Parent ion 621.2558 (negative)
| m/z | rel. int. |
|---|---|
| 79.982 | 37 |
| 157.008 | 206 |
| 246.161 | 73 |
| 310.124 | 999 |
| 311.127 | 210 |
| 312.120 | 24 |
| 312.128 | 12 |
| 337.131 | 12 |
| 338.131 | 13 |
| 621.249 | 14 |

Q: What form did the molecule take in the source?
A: [2M-H]-
Q: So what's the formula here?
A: C14H21N3O3S
Q: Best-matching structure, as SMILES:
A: CC1(C)C(CNC(=O)c2ccnc(S(N)(=O)=O)c2)C1(C)C
Q: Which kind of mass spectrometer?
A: Bruker timsTOF Pro 2
Q: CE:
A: 20/40/60 eV combined
Q: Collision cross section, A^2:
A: 243.3
